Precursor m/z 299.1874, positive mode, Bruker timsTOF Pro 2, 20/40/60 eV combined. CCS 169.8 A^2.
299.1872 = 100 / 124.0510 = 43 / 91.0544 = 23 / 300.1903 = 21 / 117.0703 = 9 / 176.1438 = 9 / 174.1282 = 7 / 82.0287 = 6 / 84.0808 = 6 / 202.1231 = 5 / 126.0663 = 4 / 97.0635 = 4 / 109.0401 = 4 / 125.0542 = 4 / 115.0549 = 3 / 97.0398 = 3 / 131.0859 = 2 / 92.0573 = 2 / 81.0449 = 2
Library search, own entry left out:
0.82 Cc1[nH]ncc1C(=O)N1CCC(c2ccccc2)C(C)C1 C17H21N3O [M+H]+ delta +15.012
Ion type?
[M+H]+
Give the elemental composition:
C17H22N4O
Label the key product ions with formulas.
202.1231 C13H16NO+, 176.1438 C12H18N+, 174.1282 C12H16N+, 124.0510 C5H6N3O+, 117.0703 C9H9+, 91.0544 C7H7+, 84.0808 C5H10N+, 82.0287 C4H4NO+
Product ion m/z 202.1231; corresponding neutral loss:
C4H7N3
List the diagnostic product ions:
91.0544 = benzyl/tropylium; 84.0808 = tetrahydropyridinium (piperidine type)
Structure, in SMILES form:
Cn1ncc(C(=O)N2CCCCC2Cc2ccccc2)c1N
What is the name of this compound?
4-(2-benzylpiperidine-1-carbonyl)-1-methyl-1H-pyrazol-5-amine
